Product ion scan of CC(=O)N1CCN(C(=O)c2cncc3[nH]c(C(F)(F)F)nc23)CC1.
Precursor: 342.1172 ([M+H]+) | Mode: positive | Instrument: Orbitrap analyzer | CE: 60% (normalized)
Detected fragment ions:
[300.1060,2] "C12H13F3N5O+"; [283.0808,3] "C12H10F3N4O+"; [265.0698,3] "C12H8F3N4+"; [257.0644,57] "C10H8F3N4O+"; [232.0329,100]; [214.0234,40]; [213.0383,14] "C8H4F3N4+"; [212.0264,4]; [204.0379,91]; [186.0274,38] "C7H3F3N3+"; [184.0316,14]; [129.1020,5] "C6H13N2O+"; [112.0757,3] "C6H10NO+"; [87.0916,98] "C4H11N2+"; [86.0599,12] "C4H8NO+"; [85.0759,3] "C4H9N2+"; [70.0650,13] "C4H8N+"; [68.9946,15] "CF3+"; [44.0495,27] "C2H6N+"; [43.0179,9] "C2H3O+"
